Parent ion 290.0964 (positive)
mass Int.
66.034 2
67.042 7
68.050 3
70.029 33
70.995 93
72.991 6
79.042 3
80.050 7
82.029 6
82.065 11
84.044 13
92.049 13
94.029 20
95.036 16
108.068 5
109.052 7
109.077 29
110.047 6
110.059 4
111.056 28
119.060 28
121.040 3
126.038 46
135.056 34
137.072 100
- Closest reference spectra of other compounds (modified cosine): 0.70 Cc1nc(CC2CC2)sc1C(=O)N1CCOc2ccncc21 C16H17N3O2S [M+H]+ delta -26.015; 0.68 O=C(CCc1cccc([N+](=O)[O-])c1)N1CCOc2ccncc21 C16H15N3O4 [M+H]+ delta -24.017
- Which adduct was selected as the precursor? [M+H]+
- Proposed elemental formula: C14H15N3O2S
- Write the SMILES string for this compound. CCc1nc(CC(=O)N2CCOc3ccncc32)cs1
- Instrument: Bruker timsTOF Pro 2
- CE: 60 eV
- Collision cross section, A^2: 164.9
